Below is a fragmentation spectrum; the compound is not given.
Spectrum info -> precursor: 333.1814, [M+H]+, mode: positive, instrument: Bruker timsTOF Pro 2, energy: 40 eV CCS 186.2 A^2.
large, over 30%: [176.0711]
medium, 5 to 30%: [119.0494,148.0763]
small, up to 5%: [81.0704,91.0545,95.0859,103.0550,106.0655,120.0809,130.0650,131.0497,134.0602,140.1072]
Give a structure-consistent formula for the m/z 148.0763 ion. C9H10NO+. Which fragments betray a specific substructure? 91.0545 = benzyl/tropylium. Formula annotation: C18H24N2O4. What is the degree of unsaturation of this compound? 8. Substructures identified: amide, lactam, alcohol, benzene ring. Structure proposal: CC(NC(=O)CC1(O)CCCCC1)c1ccc2c(c1)NC(=O)CO2.
